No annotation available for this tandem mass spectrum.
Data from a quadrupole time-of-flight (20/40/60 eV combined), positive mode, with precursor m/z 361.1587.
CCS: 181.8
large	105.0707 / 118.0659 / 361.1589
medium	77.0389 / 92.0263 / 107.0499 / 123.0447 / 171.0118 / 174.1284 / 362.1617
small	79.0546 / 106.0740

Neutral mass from [M+H]+: 361.1587 - 1.0073 = 360.1514 Da.
Elemental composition C19H24N2O3S (+1.8 ppm, RDBE 9), picked from 86 formulas within 10 ppm.
Breaking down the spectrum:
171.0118 C7H7O3S+, loss of C12H18N2
118.0659 C8H8N+, loss of C11H17NO3S
107.0499 C7H7O+, loss of C12H18N2O2S
105.0707 C8H9+, loss of C11H16N2O3S
77.0389 C6H5+, loss of C13H20N2O3S; phenyl
Interpreted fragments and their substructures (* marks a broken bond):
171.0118 *S(=O)(=O)c1ccc(OC)cc1
118.0659 *Cc1ccccc1CN*
107.0499 *c1ccc(OC)cc1
105.0707 *Cc1ccccc1C*
In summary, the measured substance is COc1ccc(S(=O)(=O)NCc2ccccc2CN2CCCC2)cc1, of composition C19H24N2O3S.
